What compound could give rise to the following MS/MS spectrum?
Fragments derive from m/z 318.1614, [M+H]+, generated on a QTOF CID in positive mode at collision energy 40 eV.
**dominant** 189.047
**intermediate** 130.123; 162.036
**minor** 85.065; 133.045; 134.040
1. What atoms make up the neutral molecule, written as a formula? C17H20FN3O2
2. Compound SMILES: CCN(CC1CCCO1)C(=O)c1c[nH]nc1-c1ccccc1F
